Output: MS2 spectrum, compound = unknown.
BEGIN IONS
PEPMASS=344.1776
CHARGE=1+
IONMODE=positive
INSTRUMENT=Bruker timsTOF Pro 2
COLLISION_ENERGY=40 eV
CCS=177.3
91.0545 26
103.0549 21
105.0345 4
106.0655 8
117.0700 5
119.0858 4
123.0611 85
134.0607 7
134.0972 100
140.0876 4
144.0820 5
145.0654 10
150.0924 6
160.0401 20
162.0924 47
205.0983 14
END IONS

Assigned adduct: [M+H]+. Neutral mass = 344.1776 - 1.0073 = 343.1703 Da.
Elemental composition C19H22FN3O2 (+2.1 ppm, RDBE 10), picked from 46 formulas within 10 ppm.
Fragment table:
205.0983 C11H13N2O2+, loss of C8H10FN
160.0401 C9H6NO2+, loss of C10H17FN2
145.0654 C10H9O+, loss of C9H14FN3O
140.0876 C8H11FN+, loss of C11H12N2O2
123.0611 C8H8F+, loss of C11H15N3O2
106.0655 C7H8N+, loss of C12H15FN2O2
91.0545 C7H7+, loss of C12H16FN3O2; benzyl/tropylium
Structural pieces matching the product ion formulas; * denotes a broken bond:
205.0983 *C(=O)NCc1ccc(C(=O)NCC)cc1
160.0401 *C(=O)NCc1ccc(C(*)=O)cc1
140.0876 *NCCc1cccc(F)c1
123.0611 *CCc1cccc(F)c1
Conclusion: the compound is CCNC(=O)c1ccc(CNC(=O)NCCc2cccc(F)c2)cc1, formula C19H22FN3O2.
Be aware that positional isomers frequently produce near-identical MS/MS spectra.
